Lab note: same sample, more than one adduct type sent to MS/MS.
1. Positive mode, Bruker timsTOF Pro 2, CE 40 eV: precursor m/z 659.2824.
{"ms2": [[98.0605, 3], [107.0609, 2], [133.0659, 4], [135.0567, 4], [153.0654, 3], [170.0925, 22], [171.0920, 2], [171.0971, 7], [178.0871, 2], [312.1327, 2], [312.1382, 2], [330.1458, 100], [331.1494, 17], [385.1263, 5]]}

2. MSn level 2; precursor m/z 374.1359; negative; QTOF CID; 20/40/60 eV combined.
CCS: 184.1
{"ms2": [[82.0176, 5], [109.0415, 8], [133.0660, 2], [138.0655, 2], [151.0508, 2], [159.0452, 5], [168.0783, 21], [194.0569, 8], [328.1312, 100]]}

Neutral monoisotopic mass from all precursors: 329.1376 from 659.2824 as [2M+H]+; 329.1377 from 374.1359 as [M+HCOO]-.
- Deduce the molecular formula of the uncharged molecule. C17H19N3O4
- For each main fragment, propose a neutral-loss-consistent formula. from the [2M+H]+ precursor, 330.1458 C17H20N3O4+, 170.0925 C7H12N3O2+, 153.0654 C7H9N2O2+, 135.0567 C7H7N2O+, 133.0659 C9H9O+
- Annotation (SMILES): O=C(Cc1ccc2c(c1)COC2)NC1COCC1Oc1cn[nH]c1
